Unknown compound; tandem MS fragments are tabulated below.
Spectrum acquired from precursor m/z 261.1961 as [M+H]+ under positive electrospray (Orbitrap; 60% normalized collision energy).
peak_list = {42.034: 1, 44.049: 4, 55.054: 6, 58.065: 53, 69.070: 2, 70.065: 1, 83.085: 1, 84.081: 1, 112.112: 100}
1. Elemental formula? C16H24N2O
2. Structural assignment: Cc1cccc(C)c1NC(=O)CN1CCCCCC1
3. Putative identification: Pincainide
